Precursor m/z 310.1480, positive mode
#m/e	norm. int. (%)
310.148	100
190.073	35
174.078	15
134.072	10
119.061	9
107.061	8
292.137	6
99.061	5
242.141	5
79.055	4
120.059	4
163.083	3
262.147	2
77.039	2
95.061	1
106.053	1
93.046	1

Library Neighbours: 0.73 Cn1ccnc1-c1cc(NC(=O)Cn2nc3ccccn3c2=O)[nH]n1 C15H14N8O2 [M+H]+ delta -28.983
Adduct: [M+H]+
Formula: C14H17F2N5O
Fragments: 292.137 C14H16F2N5+; 190.073 C8H8N5O+; 99.061 C6H8F+
Neutral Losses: H2O (water) to 292.137
Groups: amide; imidazole; pyrazole
Smiles: Cn1ccnc1-c1cc(NC(=O)C2(C(F)F)CCCC2)[nH]n1
Instrument: Bruker timsTOF Pro 2
Collision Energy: stepped 20/40/60 eV
Ccs: 174.4
